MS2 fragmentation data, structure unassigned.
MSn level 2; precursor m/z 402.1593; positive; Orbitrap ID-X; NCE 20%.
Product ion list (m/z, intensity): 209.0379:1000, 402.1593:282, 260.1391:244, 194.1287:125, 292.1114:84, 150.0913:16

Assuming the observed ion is [M+H]+, M is 402.1593 - 1.0073 = 401.1520 Da.
5 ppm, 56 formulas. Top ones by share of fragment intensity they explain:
C19H23N5O3S -0.3 ppm, 100%
C18H25ClFN3O4 +0.7 ppm, 100%
C17H17F2N9O -1.0 ppm, 100%
C19H20F5N3O -1.6 ppm, 100%
C16H21F2N5O5 +2.4 ppm, 100%
Fragment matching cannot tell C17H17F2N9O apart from C19H23N5O3S; the correct formula is C19H23N5O3S (-0.3 ppm, RDBE 11).
Working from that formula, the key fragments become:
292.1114 C14H18N3O2S+, loss of C5H6N2O
260.1391 C14H18N3O2+, loss of C5H6N2OS
209.0379 C9H9N2O2S+, loss of C10H15N3O
194.1287 C10H16N3O+, loss of C9H8N2O2S
Compound: Cc1ccc(OCC2CCN(C(=O)CC3CSc4ncc(C)c(=O)n43)C2)nn1; Formula: C19H23N5O3S
Stereo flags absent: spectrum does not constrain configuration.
